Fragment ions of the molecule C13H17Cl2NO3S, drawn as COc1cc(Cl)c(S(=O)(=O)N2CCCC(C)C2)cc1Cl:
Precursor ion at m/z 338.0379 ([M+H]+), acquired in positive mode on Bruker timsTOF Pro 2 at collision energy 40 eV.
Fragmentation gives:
above 30% of base peak: 84.0807 98.0965 174.9714 190.9663
5-30%: 70.0651 110.9998 112.0067 159.9480 238.9327
